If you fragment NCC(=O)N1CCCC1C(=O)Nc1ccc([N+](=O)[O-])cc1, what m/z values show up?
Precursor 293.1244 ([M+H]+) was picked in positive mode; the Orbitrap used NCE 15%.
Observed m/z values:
70.0649 [26]; 127.0864 [100];
155.0814 [43]; 236.1035 [14];
293.1254 [9]
